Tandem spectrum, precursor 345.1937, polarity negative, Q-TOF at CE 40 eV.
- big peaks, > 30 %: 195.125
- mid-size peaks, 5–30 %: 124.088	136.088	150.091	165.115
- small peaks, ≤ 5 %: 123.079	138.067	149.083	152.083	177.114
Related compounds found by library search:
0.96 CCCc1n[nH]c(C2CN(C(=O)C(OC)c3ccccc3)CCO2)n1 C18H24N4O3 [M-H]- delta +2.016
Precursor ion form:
[M-H]-
Which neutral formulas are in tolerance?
C18H26N4O3 (+1.4 ppm), C11H23FN10O2 (+5.9 ppm), C15H27F5N2O (-9.8 ppm); 28 CHNOPSFCl formulas within 10 ppm
Anyone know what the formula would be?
C18H26N4O3
Elemental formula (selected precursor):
C18H25N4O3-
Interpreted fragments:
195.125 C9H15N4O-; 177.114 C9H13N4-; 165.115 C8H13N4-; 150.091 C9H12NO-; 136.088 C7H10N3-; 124.088 C6H10N3-
Unsaturation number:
8
Proposed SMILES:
Cc1cc(C(C)C(=O)N2CCOC(c3nc(C(C)C)n[nH]3)C2)c(C)o1
